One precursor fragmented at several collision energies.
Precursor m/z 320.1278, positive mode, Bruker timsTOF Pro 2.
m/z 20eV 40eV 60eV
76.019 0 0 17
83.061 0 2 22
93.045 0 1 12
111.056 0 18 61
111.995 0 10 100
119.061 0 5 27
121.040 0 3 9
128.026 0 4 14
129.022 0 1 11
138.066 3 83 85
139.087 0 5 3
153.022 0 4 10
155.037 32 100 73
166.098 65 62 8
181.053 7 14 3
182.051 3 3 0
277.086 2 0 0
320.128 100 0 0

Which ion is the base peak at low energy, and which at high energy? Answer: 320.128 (C15H19ClN5O+) and 111.995 (C5H3ClN+), respectively.
Ion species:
[M+H]+
Elemental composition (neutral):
C15H18ClN5O
What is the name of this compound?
3-[4-(5-chloropyridin-2-yl)piperazin-1-yl]-1-ethyl-1,2-dihydropyrazin-2-one
Compound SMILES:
CCn1ccnc(N2CCN(c3ccc(Cl)cn3)CC2)c1=O
